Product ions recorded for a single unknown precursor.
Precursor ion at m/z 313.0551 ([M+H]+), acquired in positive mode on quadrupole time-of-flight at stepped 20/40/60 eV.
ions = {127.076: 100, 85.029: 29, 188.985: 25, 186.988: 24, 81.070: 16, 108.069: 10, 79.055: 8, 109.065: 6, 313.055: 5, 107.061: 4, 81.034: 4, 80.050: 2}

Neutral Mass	312.0473
Precursor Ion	C13H18BrN2O2+
Fragments	186.988 C6H8BrN2+; 127.076 C7H11O2+; 109.065 C7H9O+; 108.069 C6H8N2+; 107.061 C6H7N2+; 85.029 C4H5O2+; 81.070 C6H9+; 79.055 C6H7+
Formula	C13H17BrN2O2
Rdbe	6
Groups	amide; pyridine; aryl bromide
Smiles	c1nc(NC(=O)CCC2CCCO2)c(Br)cc1C
